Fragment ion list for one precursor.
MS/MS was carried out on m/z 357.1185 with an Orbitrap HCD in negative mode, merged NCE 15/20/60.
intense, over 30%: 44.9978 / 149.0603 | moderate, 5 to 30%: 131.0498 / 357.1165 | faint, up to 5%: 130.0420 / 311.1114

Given [M+HCOO]-, one obtains M = 357.1185 - 44.9982 = 312.1203 Da.
Filtering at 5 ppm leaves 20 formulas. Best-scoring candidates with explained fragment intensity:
C16H19ClF2N2 -0.6 ppm, 100%
C14H15F3N4O +1.6 ppm, 100%
C15H20O7 -1.9 ppm, 98%
C12H12N10O +2.4 ppm, 100%
C12H20N6S2 +3.9 ppm, 100%
Tie-break: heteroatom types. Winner C15H20O7 (-1.9 ppm, RDBE 6); runner-up C12H12N10O needs more element kinds.
Main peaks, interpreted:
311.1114 C15H19O7-, loss of formic acid from the adduct (CH2O2)
149.0603 C9H9O2-, loss of C7H12O7
131.0498 C9H7O-, loss of C7H14O8
130.0420 C9H6O-, loss of C7H15O8
44.9978 CHO2-, loss of C15H20O7
Possible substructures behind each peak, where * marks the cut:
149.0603 *Oc1ccc(C=CCO)cc1
131.0498 *c1ccc(C=CCO)cc1
130.0420 *CC=Cc1ccc(O*)cc1
We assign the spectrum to p-Coumaryl alcohol 4-O-glucoside, formula C15H20O7, SMILES OCC=Cc1ccc(OC2OC(CO)C(O)C(O)C2O)cc1.
Structural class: Organic oxygen compounds > Organooxygen compounds > Carbohydrates and carbohydrate conjugates
